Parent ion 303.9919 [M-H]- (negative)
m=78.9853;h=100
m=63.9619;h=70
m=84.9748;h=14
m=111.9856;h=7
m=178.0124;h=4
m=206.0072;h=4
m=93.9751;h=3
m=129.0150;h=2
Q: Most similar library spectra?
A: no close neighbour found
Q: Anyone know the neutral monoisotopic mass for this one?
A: 304.9992
Q: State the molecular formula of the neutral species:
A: C11H9F2NO3S2
Q: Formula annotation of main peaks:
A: 178.0124 C9H5FNS-, 78.9853 CH3O2S-, 63.9619 O2S-
Q: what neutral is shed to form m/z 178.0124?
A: C2H3FO3S
Q: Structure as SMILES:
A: N(c1sccc1Oc1ccc(F)cc1F)S(C)(=O)=O
Q: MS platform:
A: Orbitrap ID-X
Q: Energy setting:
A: NCE 60
